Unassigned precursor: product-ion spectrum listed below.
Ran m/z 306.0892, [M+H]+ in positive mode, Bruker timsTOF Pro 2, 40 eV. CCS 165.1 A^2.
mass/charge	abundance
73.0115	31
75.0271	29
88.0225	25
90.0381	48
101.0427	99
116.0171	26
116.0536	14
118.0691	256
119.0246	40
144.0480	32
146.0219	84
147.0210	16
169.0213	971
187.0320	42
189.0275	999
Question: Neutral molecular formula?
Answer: C12H14F3N3OS
Question: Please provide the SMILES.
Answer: O=C(Nc1cccc(C(F)(F)F)n1)N1CCCSCC1
Question: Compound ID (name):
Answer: N-[6-(trifluoromethyl)pyridin-2-yl]-1,4-thiazepane-4-carboxamide
